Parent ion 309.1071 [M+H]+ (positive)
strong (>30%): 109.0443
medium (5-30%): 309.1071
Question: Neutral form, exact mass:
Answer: 308.0995
Question: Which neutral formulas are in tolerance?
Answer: C17H21ClOS (-1.1 ppm), C15H17FN2O2S (+1.1 ppm), C14H16N2O6 (-3.3 ppm); 26 CHNOPSFCl formulas within 5 ppm
Question: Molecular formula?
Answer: C15H17FN2O2S
Question: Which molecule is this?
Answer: 4-{2-[(4-fluorobenzyl)amino]ethyl}benzenesulfonamide
Question: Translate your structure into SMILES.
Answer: NS(=O)(=O)c1ccc(CCNCc2ccc(F)cc2)cc1
Question: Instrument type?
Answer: Orbitrap ID-X
Question: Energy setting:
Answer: NCE 20
